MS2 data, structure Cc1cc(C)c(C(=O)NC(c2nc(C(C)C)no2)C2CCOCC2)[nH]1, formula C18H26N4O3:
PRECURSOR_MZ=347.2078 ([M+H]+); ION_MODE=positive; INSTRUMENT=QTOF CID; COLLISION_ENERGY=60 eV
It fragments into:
77.0395 | 4.5 [C6H5+]
93.0578 | 5.1 [C6H7N+]
94.0657 | 29.2 [C6H8N+]
122.0605 | 100.0 [C7H8NO+]
